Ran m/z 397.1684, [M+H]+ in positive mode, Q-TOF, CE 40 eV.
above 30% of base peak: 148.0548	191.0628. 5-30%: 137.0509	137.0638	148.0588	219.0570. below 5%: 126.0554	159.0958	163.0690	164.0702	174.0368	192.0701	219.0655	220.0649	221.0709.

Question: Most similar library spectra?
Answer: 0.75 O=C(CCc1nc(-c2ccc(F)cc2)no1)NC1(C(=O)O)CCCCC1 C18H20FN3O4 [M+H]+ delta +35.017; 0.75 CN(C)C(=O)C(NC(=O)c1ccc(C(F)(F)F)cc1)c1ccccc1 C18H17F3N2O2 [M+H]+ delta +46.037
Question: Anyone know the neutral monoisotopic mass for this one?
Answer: 396.1598
Question: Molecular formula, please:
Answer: C21H21FN4O3
Question: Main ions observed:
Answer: 219.0570 C11H8FN2O2+; 191.0628 C10H8FN2O+; 174.0368 C10H5FNO+; 137.0509 C7H6FN2+
Question: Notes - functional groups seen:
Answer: amide, benzene ring, aryl fluoride
Question: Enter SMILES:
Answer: Cc1ccc(NC(=O)CN(C)C(=O)CCc2nc(-c3ccc(F)cc3)no2)cc1
